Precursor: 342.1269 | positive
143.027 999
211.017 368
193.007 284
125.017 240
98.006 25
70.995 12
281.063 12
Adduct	[M+H]+
Candidate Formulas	C18H19N3O2S (-0.5 ppm), C13H22F3N3S2 (-3.2 ppm), C20H20ClNO2 (+4.0 ppm); 32 CHNOPSFCl formulas within 5 ppm
Formula	C18H19N3O2S
Fragments	193.007 C8H5N2O2S+, 125.017 C5H5N2S+
Smiles	CCCCc1ccc(NC(=O)c2cnc3scc(C)n3c2=O)cc1
Instrument	Orbitrap ID-X
Collision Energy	60% (normalized)
